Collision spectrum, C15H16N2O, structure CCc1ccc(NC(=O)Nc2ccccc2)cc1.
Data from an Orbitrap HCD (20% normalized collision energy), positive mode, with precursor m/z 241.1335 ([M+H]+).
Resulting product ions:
big peaks (above 30% of base peak) at m/z 94.065 122.096 241.134.
small peaks (below 5%) at m/z 148.076.
